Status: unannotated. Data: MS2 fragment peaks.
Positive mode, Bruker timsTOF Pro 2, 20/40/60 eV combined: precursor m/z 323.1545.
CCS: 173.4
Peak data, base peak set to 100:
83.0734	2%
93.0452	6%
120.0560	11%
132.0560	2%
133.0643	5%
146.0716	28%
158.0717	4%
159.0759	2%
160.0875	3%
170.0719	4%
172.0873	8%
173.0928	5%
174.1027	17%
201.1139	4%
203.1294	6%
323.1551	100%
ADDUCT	[M+H]+
NEUTRAL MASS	322.1463
FORMULA	C15H22N4O2S
NAME	1-(butane-1-sulfonyl)-3-{[1,2,4]triazolo[4,3-a]pyridin-3-yl}piperidine
SMILES	CCCCS(=O)(=O)N1CCCC(c2nnc3ccccn23)C1
